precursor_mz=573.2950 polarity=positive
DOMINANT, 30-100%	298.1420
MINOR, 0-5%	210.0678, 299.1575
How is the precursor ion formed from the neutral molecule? [2M+Na]+. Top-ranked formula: C16H21NO3. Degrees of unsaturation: 7. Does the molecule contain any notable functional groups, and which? amide; alcohol; benzene ring; pyrrolidine. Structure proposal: Cc1ccc(C=CCC(=O)N2CC(O)CC2CO)cc1. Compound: 1-[(2S,4R)-4-hydroxy-2-(hydroxymethyl)pyrrolidin-1-yl]-4-(4-methylphenyl)but-3-en-1-one. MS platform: Bruker timsTOF Pro 2. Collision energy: 60 eV. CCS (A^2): 233.7.
